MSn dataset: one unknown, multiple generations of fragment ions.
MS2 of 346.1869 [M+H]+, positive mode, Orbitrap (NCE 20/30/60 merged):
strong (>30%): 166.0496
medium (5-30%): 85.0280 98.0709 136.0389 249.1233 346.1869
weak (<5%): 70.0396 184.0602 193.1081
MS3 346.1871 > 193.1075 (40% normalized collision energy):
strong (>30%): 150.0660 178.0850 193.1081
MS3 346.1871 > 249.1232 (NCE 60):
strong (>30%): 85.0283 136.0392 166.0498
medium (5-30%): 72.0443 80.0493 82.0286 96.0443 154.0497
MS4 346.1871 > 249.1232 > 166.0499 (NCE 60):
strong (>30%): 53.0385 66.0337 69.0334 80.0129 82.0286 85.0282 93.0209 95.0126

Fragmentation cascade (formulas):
C17H24N5O3+ -(C8H11NO2)-> C9H13N4O+
C17H24N5O3+ -(C4H7N3)-> C13H17N2O3+ -(C5H9N)-> C8H8NO3+
From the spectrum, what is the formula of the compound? C17H23N5O3
So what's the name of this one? 3-[2-(4-ETHYL-4H-1,2,4-TRIAZOL-3-YL)PIPERIDINE-1-CARBONYL]-2,6-DIMETHOXYPYRIDINE
Which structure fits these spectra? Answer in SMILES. CCn1cnnc1C1CCCCN1C(=O)c1ccc(OC)nc1OC
